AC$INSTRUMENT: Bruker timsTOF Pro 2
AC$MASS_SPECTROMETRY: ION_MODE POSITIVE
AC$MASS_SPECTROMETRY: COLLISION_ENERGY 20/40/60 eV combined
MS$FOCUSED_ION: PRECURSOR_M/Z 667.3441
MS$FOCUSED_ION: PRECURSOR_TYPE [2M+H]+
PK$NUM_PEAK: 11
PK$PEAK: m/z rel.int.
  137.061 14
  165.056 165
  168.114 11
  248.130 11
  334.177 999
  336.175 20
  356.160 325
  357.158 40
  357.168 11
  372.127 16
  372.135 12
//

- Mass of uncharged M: 333.1689
- Interpreted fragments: 334.177 C17H24N3O4+; 165.056 C9H9O3+
- Chemical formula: C17H23N3O4
- Which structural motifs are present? amide; methoxy; urea; benzene ring; piperidine
- Top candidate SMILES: COc1cc(OC)cc(C(=O)N2CCCC(N3CCNC3=O)C2)c1
